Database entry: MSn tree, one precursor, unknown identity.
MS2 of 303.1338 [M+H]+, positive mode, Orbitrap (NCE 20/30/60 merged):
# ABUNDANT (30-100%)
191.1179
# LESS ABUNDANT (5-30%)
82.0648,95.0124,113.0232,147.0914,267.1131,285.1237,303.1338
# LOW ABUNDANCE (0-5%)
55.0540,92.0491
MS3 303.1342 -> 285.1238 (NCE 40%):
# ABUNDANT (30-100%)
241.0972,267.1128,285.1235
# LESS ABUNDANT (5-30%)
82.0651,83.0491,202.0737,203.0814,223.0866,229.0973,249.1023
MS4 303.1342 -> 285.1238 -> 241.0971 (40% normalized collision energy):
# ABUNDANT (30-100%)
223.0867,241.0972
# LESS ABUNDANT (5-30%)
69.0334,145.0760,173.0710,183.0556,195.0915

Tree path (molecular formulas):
C16H19N2O4+ -(H2O)-> C16H17N2O3+ -(C2H4O)-> C14H13N2O2+
FORMULA	C16H18N2O4
SMILES	O=C1CCCCN1c1cccc(NC(=O)C2(C(=O)O)CC2)c1
